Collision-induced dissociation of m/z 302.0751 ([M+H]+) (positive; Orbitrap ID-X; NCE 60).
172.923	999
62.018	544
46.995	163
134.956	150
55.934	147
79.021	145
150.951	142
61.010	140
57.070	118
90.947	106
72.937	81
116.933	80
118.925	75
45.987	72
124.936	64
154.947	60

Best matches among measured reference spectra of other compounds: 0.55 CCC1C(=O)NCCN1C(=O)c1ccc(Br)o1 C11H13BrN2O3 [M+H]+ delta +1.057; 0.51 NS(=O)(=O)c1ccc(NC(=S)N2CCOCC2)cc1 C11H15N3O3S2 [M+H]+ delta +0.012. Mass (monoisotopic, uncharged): 301.0677. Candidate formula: C13H20BrNO2.
